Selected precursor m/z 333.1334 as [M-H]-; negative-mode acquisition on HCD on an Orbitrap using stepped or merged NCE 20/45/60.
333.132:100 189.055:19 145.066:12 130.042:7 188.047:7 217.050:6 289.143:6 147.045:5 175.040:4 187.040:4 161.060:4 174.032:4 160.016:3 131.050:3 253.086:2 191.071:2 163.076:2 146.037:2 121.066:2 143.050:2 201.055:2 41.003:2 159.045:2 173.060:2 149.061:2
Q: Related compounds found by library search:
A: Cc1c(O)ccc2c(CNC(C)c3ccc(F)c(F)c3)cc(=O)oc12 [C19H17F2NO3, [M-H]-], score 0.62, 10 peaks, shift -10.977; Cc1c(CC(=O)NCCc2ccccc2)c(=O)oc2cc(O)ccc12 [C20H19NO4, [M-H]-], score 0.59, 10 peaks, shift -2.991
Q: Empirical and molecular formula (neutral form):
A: C18H22O6
Q: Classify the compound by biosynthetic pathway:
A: Polyketides / Macrolides
Q: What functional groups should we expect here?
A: lactone; phenol; alcohol; benzene ring
Q: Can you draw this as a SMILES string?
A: Oc1cc(O)c2c(c1)C=CCCC(O)C(O)C=CCC(C)OC2=O
Q: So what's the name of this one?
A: aigialomycin D
Q: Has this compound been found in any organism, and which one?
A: Melia azedarach, Aigialus parvus
